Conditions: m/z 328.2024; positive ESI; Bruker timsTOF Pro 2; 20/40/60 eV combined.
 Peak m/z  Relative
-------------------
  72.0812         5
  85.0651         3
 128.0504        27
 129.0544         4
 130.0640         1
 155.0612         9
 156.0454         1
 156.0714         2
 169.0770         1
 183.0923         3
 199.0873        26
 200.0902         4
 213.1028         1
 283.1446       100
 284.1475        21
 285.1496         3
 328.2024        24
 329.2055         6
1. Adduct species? [M+H]+
2. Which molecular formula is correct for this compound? C19H25N3O2
3. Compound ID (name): N-[2-(dimethylamino)ethyl]-N-[(oxolan-2-yl)methyl]isoquinoline-1-carboxamide
4. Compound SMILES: CN(C)CCN(CC1CCCO1)C(=O)c1nccc2ccccc12
